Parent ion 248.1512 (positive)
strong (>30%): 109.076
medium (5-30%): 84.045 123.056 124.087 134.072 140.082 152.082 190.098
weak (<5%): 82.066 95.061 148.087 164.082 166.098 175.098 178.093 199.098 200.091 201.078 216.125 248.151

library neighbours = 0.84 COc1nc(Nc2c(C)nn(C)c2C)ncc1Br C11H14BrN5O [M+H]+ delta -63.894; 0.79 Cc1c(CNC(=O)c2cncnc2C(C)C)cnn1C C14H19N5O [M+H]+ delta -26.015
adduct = [M+H]+
candidate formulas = C9H18FN5O2 (-2.1 ppm), C12H17N5O (+2.5 ppm), C10H22N3O2P (-4.2 ppm), C12H25NS2 (+4.4 ppm), C11H21NO5 (+7.9 ppm); 7 CHNOPSFCl formulas within 10 ppm
formula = C12H17N5O
precursor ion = C12H18N5O+
groups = methoxy; pyrazole; pyrimidine
name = 4-methoxy-6-methyl-N-(1,3,5-trimethyl-1H-pyrazol-4-yl)pyrimidin-2-amine
smiles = COc1cc(C)nc(Nc2c(C)nn(C)c2C)n1
instrument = Bruker timsTOF Pro 2
collision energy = 40 eV
ccs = 157.2
